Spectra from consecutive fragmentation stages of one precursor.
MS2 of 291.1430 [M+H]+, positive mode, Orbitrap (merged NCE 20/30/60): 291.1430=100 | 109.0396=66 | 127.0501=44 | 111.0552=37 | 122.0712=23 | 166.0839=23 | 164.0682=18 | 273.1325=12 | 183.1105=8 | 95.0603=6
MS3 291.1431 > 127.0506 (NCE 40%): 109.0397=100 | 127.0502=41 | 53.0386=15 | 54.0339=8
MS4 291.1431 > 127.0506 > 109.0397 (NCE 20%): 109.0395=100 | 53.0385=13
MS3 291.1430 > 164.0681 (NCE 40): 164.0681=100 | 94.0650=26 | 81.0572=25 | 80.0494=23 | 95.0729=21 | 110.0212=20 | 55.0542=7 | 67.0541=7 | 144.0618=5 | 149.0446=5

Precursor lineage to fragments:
C12H18F3N4O+ -(C5H9N3O)-> C7H9F3N+
1. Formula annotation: C12H17F3N4O
2. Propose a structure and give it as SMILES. Cc1cc(C(=O)NCC2CCN(CC(F)(F)F)C2)n[nH]1
